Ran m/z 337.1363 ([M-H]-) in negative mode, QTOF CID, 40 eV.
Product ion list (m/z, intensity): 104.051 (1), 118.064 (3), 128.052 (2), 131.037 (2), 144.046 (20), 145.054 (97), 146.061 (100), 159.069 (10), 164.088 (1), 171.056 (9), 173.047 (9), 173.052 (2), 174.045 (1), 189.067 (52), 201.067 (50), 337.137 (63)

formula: C20H19FN2O2
name: N-{[1-(3-fluorophenyl)cyclopropyl]methyl}-2-oxo-1,2,3,4-tetrahydroquinoline-6-carboxamide
smiles: C1CC(=O)Nc2ccc(C(=O)NCC3(c4cccc(F)c4)CC3)cc21
